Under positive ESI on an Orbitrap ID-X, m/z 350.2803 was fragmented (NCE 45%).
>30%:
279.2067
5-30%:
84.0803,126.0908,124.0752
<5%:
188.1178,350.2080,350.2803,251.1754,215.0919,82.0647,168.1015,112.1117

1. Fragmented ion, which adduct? [M+H]+
2. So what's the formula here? C20H35N3O2
3. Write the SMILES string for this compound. CC(=O)N1CCC(CC(=O)N2CCCCC2CCN2CCCC2)CC1
4. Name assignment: 2-(1-ACETYLPIPERIDIN-4-YL)-1-{2-[2-(PYRROLIDIN-1-YL)ETHYL]PIPERIDIN-1-YL}ETHAN-1-ONE
